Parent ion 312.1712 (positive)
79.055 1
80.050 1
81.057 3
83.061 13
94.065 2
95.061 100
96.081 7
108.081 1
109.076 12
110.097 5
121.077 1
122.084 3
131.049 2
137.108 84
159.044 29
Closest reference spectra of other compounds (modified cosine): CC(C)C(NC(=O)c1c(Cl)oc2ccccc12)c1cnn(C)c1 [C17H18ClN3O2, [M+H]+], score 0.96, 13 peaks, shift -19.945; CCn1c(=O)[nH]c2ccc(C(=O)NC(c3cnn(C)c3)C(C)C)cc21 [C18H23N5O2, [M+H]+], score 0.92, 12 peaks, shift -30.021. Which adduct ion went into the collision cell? [M+H]+. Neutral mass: 311.1634. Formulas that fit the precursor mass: C12H27Cl2N5 (-1.4 ppm), C18H21N3O2 (+1.8 ppm), C15H22FN3O3 (-1.9 ppm), C10H26ClN7S (-6.3 ppm), C11H26FN5S2 (+8.2 ppm); 26 CHNOPSFCl formulas within 10 ppm. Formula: C18H21N3O2. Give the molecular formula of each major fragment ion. 159.044 C10H7O2+; 137.108 C8H13N2+; 122.084 C7H10N2+; 95.061 C5H7N2+; 83.061 C4H7N2+. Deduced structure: Cc1cccc2c(C(=O)NC(c3cnn(C)c3)C(C)C)coc12. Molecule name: 7-methyl-N-[2-methyl-1-(1-methyl-1H-pyrazol-4-yl)propyl]-1-benzofuran-3-carboxamide. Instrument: Bruker timsTOF Pro 2. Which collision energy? 40 eV. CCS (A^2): 185.4.
